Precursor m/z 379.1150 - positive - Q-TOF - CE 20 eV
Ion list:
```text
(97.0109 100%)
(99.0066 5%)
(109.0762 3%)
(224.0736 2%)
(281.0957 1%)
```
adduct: [M+H]+
formula: C18H22N2O3S2
precursor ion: C18H23N2O3S2+
fragments: 109.0762 C6H9N2+, 97.0109 C5H5S+
groups: amide, sulfonamide, benzene ring, pyrrolidine, thiophene
smiles: Cc1ccc(S(=O)(=O)N2CCCC2C(=O)N(C)Cc2cccs2)cc1
